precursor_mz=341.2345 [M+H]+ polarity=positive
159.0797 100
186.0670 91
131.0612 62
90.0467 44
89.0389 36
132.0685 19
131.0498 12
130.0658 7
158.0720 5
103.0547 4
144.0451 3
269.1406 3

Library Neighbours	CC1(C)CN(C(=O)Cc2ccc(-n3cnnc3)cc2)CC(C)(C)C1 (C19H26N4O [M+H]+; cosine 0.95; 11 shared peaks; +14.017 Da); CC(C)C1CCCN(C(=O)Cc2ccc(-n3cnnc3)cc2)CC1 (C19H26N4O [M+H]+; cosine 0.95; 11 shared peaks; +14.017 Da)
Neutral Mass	340.2263
Candidate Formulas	C20H28N4O (+2.7 ppm), C19H33ClN2O (-2.7 ppm), C20H36S2 (+4.1 ppm), C13H33N4O4P (+9.6 ppm); 20 CHNOPSFCl formulas within 10 ppm
Formula	C20H28N4O
Precursor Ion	C20H29N4O+
Rdbe	9
Smiles	C(C)(C)CCC1CCN(C(=O)Cc2ccc(-n3cnnc3)cc2)CC1
Instrument	Bruker timsTOF Pro 2
Collision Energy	60 eV
Ccs	207.7
